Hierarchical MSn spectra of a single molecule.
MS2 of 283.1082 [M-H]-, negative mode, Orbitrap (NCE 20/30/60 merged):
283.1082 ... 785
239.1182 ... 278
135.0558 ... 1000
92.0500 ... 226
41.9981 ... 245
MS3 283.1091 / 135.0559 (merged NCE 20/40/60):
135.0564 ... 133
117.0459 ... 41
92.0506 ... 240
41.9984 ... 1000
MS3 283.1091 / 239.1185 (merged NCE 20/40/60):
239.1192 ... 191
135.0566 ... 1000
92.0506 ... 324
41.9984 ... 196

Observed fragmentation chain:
C16H15N2O3-, minus C9H8O2 gives C7H7N2O-
C16H15N2O3-, minus CO2 gives C15H15N2O-
1. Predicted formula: C16H16N2O3
2. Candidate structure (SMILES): Cc1cccc(C(=O)NCCc2ccc(C(=O)O)cc2)n1
